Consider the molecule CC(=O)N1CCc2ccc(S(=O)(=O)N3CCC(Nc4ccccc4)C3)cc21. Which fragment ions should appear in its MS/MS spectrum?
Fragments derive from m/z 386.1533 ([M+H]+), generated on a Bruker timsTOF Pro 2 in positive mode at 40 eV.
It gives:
+++ > 30 %: [118.0658; 160.0764]
++ 5–30 %: [94.0657; 120.0808; 133.0780; 134.0855; 146.0968; 224.0388]
+ ≤ 5 %: [93.0584; 106.0660; 117.0581; 130.0657; 131.0734; 132.0814; 161.1080; 162.1155; 293.0963]
Collision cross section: 185.2
